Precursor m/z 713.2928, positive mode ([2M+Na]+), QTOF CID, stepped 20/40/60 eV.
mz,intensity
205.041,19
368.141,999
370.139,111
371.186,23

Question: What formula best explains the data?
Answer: C18H23N3O2S
Question: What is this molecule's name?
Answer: N-[2-(5-ethyl-1,3-thiazol-2-yl)ethyl]-5-methoxy-1,2,3,4-tetrahydroisoquinoline-2-carboxamide
Question: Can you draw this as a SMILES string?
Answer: CCc1cnc(CCNC(=O)N2CCc3c(cccc3OC)C2)s1
